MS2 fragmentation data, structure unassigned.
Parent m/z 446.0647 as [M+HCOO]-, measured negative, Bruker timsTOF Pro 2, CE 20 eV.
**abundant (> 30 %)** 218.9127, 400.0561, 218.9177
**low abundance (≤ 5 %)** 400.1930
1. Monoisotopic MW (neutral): 401.0660
2. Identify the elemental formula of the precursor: C18H25BrNO5S-
3. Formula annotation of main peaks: 400.0561 C17H23BrNO3S-; 218.9127 C6H4BrO2S-
4. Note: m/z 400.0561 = C17H23BrNO3S-
5. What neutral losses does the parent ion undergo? CH2O2 (formic acid from the adduct) to 400.0561
6. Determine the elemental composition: C17H24BrNO3S
7. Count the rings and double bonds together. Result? 6
8. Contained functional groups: amide; benzene ring; aryl bromide
9. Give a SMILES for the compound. CC1CCCC(NC(=O)C(C)CS(=O)(=O)c2ccc(Br)cc2)C1
10. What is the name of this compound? 3-(4-bromobenzenesulfonyl)-2-methyl-N-(3-methylcyclohexyl)propanamide
